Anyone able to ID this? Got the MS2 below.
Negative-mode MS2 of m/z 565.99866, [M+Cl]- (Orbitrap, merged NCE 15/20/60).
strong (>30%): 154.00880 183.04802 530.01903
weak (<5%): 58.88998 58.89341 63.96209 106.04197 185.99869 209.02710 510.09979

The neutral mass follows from [M+Cl]- as 565.99866 - 34.9694 = 531.0293 Da.
Got 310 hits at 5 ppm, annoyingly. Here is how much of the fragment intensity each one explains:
C15H18F5NO10S2 +0.1 ppm, 65%
C23H17NO10S2 -0.2 ppm, 65%
C30H8F3N3O2S +0.6 ppm, 78%
C23H18Cl2F3NO4S +1.3 ppm, 97%
Top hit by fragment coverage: C23H18Cl2F3NO4S [+1.3 ppm, RDBE 13]
Fragment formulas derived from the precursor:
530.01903 C23H17Cl2F3NO4S-, loss of hydrogen chloride (ClH)
183.04802 C9H11O2S-, loss of C14H7Cl3F3NO2
Structural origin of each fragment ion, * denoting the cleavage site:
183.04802 *Cc1ccc(S(=O)(=O)CC)cc1
Our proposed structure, FC(F)(F)Oc1ccccc1-c1c(Cl)cc(NC(=O)Cc2ccc(S(=O)(=O)CC)cc2)cc1Cl, matches the formula C23H18Cl2F3NO4S.
